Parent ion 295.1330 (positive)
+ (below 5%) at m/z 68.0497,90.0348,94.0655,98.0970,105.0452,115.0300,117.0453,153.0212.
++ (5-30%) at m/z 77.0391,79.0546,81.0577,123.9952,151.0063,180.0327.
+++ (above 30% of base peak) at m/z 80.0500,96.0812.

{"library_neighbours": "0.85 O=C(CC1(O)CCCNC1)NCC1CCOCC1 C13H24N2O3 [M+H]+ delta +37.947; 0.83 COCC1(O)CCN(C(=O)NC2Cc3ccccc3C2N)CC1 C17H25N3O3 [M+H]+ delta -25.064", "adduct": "[M+H]+", "neutral_mass": "294.1247", "candidate_formulas": "C14H19ClN4O (+3.3 ppm), C16H19FO4 (-3.4 ppm), C12H23FN2OS2 (+7.3 ppm), C17H15FN4 (-8.0 ppm), C11H23ClN4OS (-8.1 ppm); 32 CHNOPSFCl formulas within 10 ppm", "formula": "C14H19ClN4O", "precursor_ion": "C14H20ClN4O+", "fragments": "96.0812 C6H10N+; 81.0577 C5H7N+; 80.0500 C5H6N+", "groups": "methoxy, secondary amine, nitrile, pyridine, pyrrolidine, aryl chloride", "smiles": "COCC1(CNc2nc(C)c(C#N)cc2Cl)CCCN1", "name": "5-chloro-6-({[2-(methoxymethyl)pyrrolidin-2-yl]methyl}amino)-2-methylpyridine-3-carbonitrile", "instrument": "Bruker timsTOF Pro 2", "collision_energy": "60 eV"}
